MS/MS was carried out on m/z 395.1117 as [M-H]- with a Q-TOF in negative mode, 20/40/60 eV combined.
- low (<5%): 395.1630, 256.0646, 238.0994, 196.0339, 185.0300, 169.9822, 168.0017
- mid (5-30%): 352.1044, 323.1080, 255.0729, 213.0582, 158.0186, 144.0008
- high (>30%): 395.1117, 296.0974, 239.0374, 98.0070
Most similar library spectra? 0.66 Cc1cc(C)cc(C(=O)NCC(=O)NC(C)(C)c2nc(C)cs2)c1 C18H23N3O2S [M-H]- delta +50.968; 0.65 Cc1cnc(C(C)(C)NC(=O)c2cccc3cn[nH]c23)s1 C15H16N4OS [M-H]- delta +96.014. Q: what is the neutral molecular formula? C18H22ClFN4OS. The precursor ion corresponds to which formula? C18H21ClFN4OS-. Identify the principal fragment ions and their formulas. 296.0974 C14H16ClFN3O-, 158.0186 C7H6ClFN-, 98.0070 C4H4NS-. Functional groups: aniline nitrogen, urea, benzene ring, pyrrolidine, thiazole, aryl fluoride, aryl chloride. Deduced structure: c1(F)cc(N2CCC(NC(=O)NC(C)(C)c3ncc(C)s3)C2)ccc1Cl.
